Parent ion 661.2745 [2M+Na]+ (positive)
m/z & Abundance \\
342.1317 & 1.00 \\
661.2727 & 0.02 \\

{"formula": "C17H21NO5", "instrument": "Bruker timsTOF Pro 2", "collision_energy": "stepped 20/40/60 eV", "ccs": "255.5"}
